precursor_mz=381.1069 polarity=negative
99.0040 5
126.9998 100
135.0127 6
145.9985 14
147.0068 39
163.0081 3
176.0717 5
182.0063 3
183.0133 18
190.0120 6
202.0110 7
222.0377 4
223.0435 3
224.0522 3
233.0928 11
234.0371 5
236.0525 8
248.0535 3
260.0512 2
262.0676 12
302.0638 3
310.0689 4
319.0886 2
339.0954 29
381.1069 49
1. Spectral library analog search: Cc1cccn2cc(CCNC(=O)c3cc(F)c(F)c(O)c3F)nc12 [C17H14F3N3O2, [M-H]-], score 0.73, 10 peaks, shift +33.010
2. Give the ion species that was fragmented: [M-H]-
3. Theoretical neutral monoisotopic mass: 382.1140
4. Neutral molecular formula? C18H17F3N2O4
5. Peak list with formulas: 339.0954 C16H14F3N2O3-, 147.0068 C6H2F3O-, 126.9998 C6HF2O-
6. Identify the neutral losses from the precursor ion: C2H2O (ketene) to 339.0954
7. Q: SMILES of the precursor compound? CC(=O)NCc1ccc(C2CCCN2C(=O)c2cc(F)c(F)c(O)c2F)o1
8. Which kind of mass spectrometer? Bruker timsTOF Pro 2
9. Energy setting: 40 eV
10. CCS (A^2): 190.4
